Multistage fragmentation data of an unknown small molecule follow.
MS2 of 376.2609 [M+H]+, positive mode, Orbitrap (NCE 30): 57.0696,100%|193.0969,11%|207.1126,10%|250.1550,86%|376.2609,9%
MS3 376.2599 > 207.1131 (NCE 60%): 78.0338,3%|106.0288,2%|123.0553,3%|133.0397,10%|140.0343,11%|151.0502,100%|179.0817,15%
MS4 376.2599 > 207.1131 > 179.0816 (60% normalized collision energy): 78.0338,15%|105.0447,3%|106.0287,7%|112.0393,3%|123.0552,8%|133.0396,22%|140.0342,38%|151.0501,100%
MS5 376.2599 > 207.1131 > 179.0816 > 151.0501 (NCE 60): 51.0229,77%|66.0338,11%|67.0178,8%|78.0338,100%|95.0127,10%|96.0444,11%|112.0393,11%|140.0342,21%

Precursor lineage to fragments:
C21H34N3O3+ -(C10H19NO)-> C11H15N2O2+ -(C2H4)-> C9H11N2O2+ -(C2H4)-> C7H7N2O2+
Formula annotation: C21H33N3O3. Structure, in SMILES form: C(C)C(CC)C(C)C(=O)N1CCCN(c2ccc(C(=O)OCC)cn2)CC1. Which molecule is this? ethyl 6-[4-(3-ethyl-2-methylpentanoyl)-1,4-diazepan-1-yl]pyridine-3-carboxylate.
